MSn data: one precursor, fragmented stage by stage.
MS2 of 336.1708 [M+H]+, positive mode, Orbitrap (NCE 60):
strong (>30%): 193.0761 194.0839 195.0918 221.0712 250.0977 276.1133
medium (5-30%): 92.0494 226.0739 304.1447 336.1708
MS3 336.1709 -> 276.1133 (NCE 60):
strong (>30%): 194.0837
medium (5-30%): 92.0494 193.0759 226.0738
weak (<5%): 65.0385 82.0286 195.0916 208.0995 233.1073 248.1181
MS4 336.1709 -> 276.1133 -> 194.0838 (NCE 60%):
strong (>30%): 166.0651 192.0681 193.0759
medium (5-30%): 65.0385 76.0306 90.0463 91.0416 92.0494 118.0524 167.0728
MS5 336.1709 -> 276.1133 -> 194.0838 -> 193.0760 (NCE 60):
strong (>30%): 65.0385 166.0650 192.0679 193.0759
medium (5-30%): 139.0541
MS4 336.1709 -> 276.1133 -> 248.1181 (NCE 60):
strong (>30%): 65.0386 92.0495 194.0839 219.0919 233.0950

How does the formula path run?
C20H22N3O2+ -(C3H8O)-> C17H14N3O+ -(C4H4NO)-> C13H10N2+ -(H)-> C13H9N2+
C20H22N3O2+ -(C3H8O)-> C17H14N3O+ -(CO)-> C16H14N3+
Q: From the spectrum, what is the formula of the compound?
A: C20H21N3O2
Q: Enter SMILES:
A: COC1CCCN(C(=O)c2ccc(-n3cnc4ccccc43)cc2)C1
